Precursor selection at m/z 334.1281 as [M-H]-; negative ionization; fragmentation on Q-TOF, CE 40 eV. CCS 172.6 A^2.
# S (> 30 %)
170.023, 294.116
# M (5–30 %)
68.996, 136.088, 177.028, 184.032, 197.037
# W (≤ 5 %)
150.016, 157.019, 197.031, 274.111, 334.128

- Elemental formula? C16H16F3N5
- SMILES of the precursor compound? FC(F)(F)c1ccc(C#N)cc1NCc1nnc2n1CCCCC2
